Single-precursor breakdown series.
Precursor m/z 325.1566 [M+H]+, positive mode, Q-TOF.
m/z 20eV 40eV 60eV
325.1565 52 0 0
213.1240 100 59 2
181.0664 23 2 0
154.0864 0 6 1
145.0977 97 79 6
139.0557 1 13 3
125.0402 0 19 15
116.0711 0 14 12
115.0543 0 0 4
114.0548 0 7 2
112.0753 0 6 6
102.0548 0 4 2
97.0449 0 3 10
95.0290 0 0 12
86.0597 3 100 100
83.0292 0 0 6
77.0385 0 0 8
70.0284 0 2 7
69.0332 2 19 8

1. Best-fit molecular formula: C16H21FN2O4
2. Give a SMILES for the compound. N(C)C(=O)C1CN(C(=O)CCCOc2ccccc2F)CCO1
3. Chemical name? 4-[4-(2-fluorophenoxy)butanoyl]-N-methylmorpholine-2-carboxamide
